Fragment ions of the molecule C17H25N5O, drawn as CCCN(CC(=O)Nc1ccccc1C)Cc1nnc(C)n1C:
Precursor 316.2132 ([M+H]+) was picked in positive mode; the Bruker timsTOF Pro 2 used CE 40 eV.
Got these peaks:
```
72.082;49 C4H10N+
84.082;23 C5H10N+
110.072;175 C5H8N3+
120.082;1000 C8H10N+
181.146;28 C9H17N4+
219.150;122 C13H19N2O+
```
